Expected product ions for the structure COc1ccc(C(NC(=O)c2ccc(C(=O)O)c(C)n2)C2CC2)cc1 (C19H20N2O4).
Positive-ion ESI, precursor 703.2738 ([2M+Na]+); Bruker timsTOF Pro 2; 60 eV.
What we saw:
103.0568	73
107.0482	48	C7H7O+
119.0494	42	C8H7O+
131.0849	93	C10H11+
133.0643	78	C9H9O+
161.0963	992	C11H13O+
363.1313	999	C19H20N2NaO4+
